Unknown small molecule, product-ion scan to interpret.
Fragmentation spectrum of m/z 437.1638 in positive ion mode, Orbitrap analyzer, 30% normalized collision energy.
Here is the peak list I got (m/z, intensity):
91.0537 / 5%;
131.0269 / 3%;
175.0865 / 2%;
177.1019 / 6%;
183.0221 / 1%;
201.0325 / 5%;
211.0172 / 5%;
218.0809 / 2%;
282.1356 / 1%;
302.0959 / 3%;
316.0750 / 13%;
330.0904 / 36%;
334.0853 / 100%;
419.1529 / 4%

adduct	[M+H]+
neutral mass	436.1569
diagnostic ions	91.0537 = benzyl/tropylium
formula	C23H24N4O3S
groups	amide, thioether, benzene ring, pyrimidine
smiles	Cc1ccc(NC(=O)c2cnc(SCC(=O)NCc3ccccc3)n(C)c2=O)cc1C
